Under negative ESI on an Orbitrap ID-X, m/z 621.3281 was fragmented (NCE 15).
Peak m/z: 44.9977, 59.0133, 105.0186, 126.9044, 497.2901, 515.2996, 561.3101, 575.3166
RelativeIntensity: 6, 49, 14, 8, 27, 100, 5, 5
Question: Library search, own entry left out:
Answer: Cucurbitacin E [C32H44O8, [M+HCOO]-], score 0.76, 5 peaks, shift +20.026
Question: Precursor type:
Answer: [M+HCOO]-
Question: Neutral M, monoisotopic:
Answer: 576.3298
Question: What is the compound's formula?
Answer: C32H48O9
Question: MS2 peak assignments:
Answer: 515.2996 C30H43O7-, 497.2901 C30H41O6-, 59.0133 C2H3O2-, 44.9977 CHO2-
Question: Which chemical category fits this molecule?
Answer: Lipids and lipid-like molecules > Steroids and steroid derivatives > Steroid lactones
Question: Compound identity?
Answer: Oleandrin
Question: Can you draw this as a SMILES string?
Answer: COC1CC(OC2CCC3(C)C(CCC4C3CCC3(C)C(C5=CC(=O)OC5)C(OC(C)=O)CC43O)C2)OC(C)C1O
Question: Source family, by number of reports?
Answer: Apocynaceae
